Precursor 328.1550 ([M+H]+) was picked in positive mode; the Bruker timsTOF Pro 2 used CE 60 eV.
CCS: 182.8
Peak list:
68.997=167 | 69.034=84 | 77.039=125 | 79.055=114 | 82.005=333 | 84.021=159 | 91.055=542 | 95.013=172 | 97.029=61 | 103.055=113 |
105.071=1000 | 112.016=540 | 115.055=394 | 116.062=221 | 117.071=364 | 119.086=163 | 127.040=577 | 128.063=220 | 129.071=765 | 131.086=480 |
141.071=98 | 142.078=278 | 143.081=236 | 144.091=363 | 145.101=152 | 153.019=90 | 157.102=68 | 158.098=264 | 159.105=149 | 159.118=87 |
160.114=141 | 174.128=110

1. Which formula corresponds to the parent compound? C19H21NO4
2. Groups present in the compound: amide; methoxy; benzene ring; pyrrolidine
3. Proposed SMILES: C1CC(C)(c2ccc(C)cc2)CN1C(=O)c1cc(=O)c(OC)co1
